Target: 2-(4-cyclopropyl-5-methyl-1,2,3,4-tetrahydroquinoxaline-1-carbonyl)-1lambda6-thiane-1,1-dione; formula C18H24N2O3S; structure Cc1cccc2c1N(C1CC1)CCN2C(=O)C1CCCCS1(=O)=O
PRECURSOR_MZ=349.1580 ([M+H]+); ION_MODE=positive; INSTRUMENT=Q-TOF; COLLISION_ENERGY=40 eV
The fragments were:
(133.077 79); (145.077 62); (146.085 103); (147.092 199); (148.100 162); (159.092 515); (161.108 44); (173.108 1000); (187.123 201); (188.131 365); (293.096 89); (308.120 73)
CCS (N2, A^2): 176.8
